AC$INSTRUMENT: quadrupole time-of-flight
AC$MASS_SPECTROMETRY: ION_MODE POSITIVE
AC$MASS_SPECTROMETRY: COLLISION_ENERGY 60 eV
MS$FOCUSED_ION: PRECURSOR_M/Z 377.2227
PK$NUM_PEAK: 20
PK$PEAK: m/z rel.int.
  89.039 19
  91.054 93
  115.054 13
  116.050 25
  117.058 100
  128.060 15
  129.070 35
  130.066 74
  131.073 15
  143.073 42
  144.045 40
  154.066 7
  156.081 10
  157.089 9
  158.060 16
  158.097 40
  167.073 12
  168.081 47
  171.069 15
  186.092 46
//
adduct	[M+H]+
formula	C24H28N2O2
smiles	c1cccc(C2(CO)CCCN(C(=O)c3cc4ccccc4n3CCC)C2)c1
